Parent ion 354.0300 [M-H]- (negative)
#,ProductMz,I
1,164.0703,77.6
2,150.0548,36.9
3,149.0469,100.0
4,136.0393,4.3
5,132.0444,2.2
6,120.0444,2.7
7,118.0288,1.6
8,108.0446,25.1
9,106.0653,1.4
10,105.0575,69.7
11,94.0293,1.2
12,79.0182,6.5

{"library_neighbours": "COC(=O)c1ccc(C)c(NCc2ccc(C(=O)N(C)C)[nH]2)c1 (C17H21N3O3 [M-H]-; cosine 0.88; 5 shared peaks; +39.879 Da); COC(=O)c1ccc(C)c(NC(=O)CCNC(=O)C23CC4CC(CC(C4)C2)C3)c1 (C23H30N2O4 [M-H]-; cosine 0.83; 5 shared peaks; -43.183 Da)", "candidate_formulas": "C12H13ClF3N3O2S (+1.0 ppm), C16H15Cl2NO4 (-1.5 ppm), C9H14ClF4N3O3S (-2.2 ppm); 64 CHNOPSFCl formulas within 5 ppm", "formula": "C16H15Cl2NO4", "fragments": "164.0703 C9H10NO2-; 150.0548 C8H8NO2-; 149.0469 C8H7NO2-; 136.0393 C7H6NO2-; 108.0446 C6H6NO-; 105.0575 C7H7N-; 79.0182 C5H3O-", "groups": "carboxylic acid; ester; methoxy; benzene ring; aryl chloride", "smiles": "COC(=O)C1=C(C)NC(C)=C(C(=O)O)C1c1cccc(Cl)c1Cl", "name": "4-(2,3-Dichlorophenyl)-5-(methoxycarbonyl)-2,6-dimethyl-1,4-dihydropyridine-3-carboxylic acid", "instrument": "Orbitrap ID-X", "collision_energy": "NCE 60"}
